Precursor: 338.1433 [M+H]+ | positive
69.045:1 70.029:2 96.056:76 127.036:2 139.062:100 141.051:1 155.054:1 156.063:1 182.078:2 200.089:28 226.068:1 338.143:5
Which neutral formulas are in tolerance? C19H25Cl2N (-1.1 ppm), C15H17F2N5O2 (+2.9 ppm), C10H17F6N5O (+6.8 ppm); 48 CHNOPSFCl formulas within 10 ppm
What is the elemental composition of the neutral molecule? C15H17F2N5O2
Which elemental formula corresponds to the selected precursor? C15H18F2N5O2+
Write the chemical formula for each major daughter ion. 200.089 C10H12F2NO+; 139.062 C5H7N4O+; 96.056 C4H6N3+
Loss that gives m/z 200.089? C5H6N4O
In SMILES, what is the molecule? Cn1ncnc1CNC(=O)N1CCOC(c2ccc(F)c(F)c2)C1
Instrument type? Bruker timsTOF Pro 2
Collision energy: stepped 20/40/60 eV
CCS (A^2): 176.1
